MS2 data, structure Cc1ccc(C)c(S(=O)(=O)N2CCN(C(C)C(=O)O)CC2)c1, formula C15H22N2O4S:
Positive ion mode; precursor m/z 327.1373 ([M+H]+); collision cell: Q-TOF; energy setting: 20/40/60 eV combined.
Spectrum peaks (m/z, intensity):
Large (30-100%) at m/z 113.108, 281.132, 327.138.
Medium (5-30%) at m/z 84.081.
Small (0-5%) at m/z 72.081, 84.069, 97.077, 98.084, 99.092, 105.071, 112.100, 116.071.
CCS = 174.9
